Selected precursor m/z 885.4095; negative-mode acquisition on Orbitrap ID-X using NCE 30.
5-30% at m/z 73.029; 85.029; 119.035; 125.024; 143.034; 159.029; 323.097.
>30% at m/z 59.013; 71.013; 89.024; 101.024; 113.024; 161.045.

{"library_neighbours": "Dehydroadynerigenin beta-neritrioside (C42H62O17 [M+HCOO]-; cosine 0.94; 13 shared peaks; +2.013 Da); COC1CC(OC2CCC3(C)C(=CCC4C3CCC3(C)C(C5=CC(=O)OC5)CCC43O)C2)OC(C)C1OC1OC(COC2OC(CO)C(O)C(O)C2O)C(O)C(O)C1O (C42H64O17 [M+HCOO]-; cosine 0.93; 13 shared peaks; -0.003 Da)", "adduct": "[M+HCOO]-", "formula": "C42H64O17", "precursor_ion": "C43H65O19-", "fragments": "161.045 C6H9O5-, 119.035 C4H7O4-, 113.024 C5H5O3-, 101.024 C4H5O3-, 89.024 C3H5O3-, 73.029 C3H5O2-, 71.013 C3H3O2-, 59.013 C2H3O2-", "smiles": "C1(OC2OC(COC3OC(CO)C(O)C(O)C3O)C(O)C(O)C2O)C(C)OC(OC2CCC3(C)C(CCC45CCC(C6=CC(=O)OC6)C(C)(CCC43)C5=O)C2)CC1OC", "main_family": "Apocynaceae"}
